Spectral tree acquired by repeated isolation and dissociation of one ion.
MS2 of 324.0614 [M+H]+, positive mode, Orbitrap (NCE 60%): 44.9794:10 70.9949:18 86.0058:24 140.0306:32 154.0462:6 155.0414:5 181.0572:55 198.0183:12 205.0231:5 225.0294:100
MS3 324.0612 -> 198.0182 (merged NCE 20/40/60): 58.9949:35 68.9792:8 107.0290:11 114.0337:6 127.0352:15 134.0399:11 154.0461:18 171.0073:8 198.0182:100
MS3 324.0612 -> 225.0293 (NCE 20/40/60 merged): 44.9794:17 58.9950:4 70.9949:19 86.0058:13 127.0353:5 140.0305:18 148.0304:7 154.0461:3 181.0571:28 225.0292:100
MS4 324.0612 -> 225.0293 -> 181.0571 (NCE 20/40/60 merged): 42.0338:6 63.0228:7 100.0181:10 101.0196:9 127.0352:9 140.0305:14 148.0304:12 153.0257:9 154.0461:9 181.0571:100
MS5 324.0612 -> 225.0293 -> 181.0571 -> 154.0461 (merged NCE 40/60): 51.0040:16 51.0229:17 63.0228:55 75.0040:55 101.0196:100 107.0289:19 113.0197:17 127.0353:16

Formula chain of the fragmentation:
C14H12F2N3O2S+ -(C4H5NO2)-> C10H7F2N2S+ -(CS)-> C9H7F2N2+ -(CHN)-> C8H6F2N+
Formula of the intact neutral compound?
C14H11F2N3O2S
Write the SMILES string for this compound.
Fc1cccc(F)c1Nc1nc(CN2C(=O)CCC2=O)cs1
